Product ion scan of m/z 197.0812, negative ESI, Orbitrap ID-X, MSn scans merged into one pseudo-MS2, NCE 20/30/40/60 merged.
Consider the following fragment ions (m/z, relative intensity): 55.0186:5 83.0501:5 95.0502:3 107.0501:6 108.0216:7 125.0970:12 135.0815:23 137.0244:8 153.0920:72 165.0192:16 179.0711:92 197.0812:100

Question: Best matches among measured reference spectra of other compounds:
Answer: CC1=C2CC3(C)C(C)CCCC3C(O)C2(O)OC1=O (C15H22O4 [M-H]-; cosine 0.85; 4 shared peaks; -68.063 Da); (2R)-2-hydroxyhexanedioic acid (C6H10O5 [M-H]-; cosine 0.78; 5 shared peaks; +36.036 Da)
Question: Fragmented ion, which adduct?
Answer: [M-H]-
Question: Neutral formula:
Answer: C10H14O4
Question: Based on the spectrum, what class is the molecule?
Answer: Lipids and lipid-like molecules > Fatty Acyls > Fatty acids and conjugates
Question: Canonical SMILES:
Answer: O=C(O)CCCCC1=C(C)C(=O)OC1
Question: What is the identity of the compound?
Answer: 5-(4-methyl-5-oxo-2H-furan-3-yl)pentanoic acid
